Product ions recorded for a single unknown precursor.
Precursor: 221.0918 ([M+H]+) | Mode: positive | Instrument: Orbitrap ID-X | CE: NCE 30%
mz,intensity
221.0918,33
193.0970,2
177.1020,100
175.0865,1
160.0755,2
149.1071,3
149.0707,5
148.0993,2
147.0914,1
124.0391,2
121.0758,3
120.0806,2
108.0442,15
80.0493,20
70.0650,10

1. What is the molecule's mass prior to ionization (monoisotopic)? 220.0848
2. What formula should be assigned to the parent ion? C11H13N2O3+
3. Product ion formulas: 177.1020 C10H13N2O+, 108.0442 C6H6NO+, 80.0493 C5H6N+
4. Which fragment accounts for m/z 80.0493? C5H6N+
5. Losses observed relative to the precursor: CO2 (carbon dioxide) to 177.1020
6. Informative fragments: 70.0650 = pyrrolinium (proline/pyrrolidine immonium)
7. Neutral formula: C11H12N2O3
8. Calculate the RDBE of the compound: 7
9. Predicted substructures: carboxylic acid, amide, pyridine, pyrrolidine
10. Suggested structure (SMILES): O=C(O)C1CCCN1C(=O)c1ccncc1
